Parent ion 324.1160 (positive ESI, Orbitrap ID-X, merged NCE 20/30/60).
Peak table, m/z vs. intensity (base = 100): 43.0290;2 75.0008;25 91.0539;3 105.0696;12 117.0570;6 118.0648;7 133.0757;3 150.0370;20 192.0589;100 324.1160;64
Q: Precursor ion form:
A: [M+H]+
Q: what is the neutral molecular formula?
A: C18H17N3OS
Q: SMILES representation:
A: Cc1ccccc1-c1nnc(NC(=O)CCc2ccccc2)s1
